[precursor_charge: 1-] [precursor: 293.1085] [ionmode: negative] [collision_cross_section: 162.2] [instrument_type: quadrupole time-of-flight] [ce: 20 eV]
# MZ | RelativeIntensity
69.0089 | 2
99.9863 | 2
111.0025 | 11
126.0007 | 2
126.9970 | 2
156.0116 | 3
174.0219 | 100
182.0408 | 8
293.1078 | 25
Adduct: [M-H]-
Formula: C13H18N4O2S
Groups: sulfone; benzene ring
Smiles: Cc1ccc(CS(=O)(=O)C(C)c2nnnn2C)cc1C
Name: 5-{1-[(3,4-dimethylphenyl)methanesulfonyl]ethyl}-1-methyl-1H-1,2,3,4-tetrazole
